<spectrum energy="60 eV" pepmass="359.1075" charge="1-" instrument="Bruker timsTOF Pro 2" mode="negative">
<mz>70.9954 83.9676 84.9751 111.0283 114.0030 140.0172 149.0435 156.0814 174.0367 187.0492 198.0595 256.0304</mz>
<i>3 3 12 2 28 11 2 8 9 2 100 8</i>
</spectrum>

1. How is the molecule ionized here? [M-H]-
2. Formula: C18H20N2O4S
3. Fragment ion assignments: 114.0030 C4H4NOS-
4. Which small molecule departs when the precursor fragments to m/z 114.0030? C14H15NO3
5. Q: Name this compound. 2-{1-[2-(4-methylphenyl)-1,3-thiazol-4-yl]-N-(oxan-4-yl)formamido}acetic acid
6. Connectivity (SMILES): Cc1ccc(-c2nc(C(=O)N(CC(=O)O)C3CCOCC3)cs2)cc1
